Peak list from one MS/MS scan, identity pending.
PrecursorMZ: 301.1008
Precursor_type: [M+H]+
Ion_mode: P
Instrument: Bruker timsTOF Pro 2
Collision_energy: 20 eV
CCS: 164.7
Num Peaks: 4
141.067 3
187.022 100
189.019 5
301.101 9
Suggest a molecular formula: C16H16N2O2S. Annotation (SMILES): c1cccc(-c2ccsc2C(=O)N2CCC(C(N)=O)C2)c1.
